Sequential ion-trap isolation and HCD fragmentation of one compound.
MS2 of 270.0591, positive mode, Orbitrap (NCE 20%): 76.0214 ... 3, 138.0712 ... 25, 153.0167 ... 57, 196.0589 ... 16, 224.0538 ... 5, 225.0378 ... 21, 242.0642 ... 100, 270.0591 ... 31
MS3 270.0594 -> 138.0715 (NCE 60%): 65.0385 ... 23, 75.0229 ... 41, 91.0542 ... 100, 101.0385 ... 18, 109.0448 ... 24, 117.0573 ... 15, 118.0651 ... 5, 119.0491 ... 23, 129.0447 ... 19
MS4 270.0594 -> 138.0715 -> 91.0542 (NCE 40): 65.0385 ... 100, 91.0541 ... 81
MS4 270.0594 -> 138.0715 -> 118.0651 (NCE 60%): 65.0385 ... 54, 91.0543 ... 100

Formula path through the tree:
C12H13FNO3S+ -(C4H4O3S)-> C8H9FN+ -(CH2FN)-> C7H7+
C12H13FNO3S+ -(C4H4O3S)-> C8H9FN+ -(FH)-> C8H8N+
Precursor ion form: [M+H]+. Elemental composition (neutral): C12H12FNO3S. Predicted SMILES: O=C(O)C1CSC(Cc2ccccc2F)C(=O)N1.
